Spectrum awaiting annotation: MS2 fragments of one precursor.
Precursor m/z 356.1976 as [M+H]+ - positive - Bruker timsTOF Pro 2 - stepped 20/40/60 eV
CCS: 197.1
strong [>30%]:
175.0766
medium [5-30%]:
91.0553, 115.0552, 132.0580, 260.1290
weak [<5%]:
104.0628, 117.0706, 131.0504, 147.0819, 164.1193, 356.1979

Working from [M+H]+: M = 356.1976 - 1.0073 = 355.1903 Da.
There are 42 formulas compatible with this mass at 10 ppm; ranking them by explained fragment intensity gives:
C13H25N9OS +0.1 ppm, 100%
C20H25N3O3 +2.1 ppm, 100%
C15H26ClN7O +4.5 ppm, 100%
Fragment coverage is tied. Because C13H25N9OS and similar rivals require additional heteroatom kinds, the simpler C20H25N3O3 is chosen (+2.1 ppm; RDBE 10).
Assign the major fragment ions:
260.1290 C15H18NO3+, loss of C5H8N2
175.0766 C11H11O2+, loss of C9H15N3O
164.1193 C9H14N3+, loss of C11H12O3
132.0580 C7H6N3+, loss of C13H20O3
115.0552 C9H7+, loss of C11H19N3O3
104.0628 C8H8+, loss of C12H18N3O3
91.0553 C7H7+, loss of C13H19N3O3; benzyl/tropylium
Confirmed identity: 3-cyclopropyl-N-[(2R,3S)-2-(1,5-dimethyl-1H-pyrazol-4-yl)oxolan-3-yl]-4-methoxybenzamide, C20H25N3O3, COc1ccc(C(=O)NC2CCOC2c2cnn(C)c2C)cc1C1CC1
